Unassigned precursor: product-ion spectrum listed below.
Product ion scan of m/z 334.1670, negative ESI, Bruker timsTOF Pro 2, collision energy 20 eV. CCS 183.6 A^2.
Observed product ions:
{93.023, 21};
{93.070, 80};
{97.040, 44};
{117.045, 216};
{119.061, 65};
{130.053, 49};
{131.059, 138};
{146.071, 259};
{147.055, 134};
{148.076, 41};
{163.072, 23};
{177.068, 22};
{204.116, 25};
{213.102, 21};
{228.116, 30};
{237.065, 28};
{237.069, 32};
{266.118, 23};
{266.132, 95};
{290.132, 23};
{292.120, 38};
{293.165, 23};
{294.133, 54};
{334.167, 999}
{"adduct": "[M-H]-", "formula": "C19H21N5O", "smiles": "C#CCCC1(CCC(=O)NCc2nc3ccccc3n2C2CC2)N=N1"}
